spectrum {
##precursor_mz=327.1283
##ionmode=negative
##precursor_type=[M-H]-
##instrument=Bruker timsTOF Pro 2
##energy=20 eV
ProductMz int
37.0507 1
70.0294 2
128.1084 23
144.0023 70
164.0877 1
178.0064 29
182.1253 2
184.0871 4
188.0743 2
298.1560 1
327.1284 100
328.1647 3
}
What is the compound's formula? C16H22ClFN2O2
Propose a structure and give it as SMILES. c1c(Cl)ccc(NC(=O)CCN2CCCC2(CC)CO)c1F
